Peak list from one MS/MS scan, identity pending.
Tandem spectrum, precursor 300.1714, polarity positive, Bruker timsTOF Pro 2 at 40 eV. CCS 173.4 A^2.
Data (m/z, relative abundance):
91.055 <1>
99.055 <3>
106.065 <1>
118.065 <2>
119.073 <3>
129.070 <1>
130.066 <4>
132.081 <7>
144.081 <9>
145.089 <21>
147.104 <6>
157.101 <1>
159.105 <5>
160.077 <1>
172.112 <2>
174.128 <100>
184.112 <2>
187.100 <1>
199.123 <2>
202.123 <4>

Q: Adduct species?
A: [M+H]+
Q: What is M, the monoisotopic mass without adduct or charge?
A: 299.1634
Q: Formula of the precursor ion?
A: C17H22N3O2+
Q: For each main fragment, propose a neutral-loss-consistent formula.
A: 174.128 C12H16N+, 147.104 C10H13N+, 145.089 C10H11N+, 144.081 C10H10N+, 132.081 C9H10N+
Q: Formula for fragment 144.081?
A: C10H10N+
Q: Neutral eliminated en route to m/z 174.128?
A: C5H6N2O2
Q: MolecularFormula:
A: C17H21N3O2
Q: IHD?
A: 9
Q: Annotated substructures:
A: amide; aniline nitrogen; benzene ring
Q: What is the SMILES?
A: C(C)(Nc1cccc2c1CCCC2)C(=O)Nc1cc(C)on1
Q: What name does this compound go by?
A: N-(5-methyl-1,2-oxazol-3-yl)-2-[(5,6,7,8-tetrahydronaphthalen-1-yl)amino]propanamide
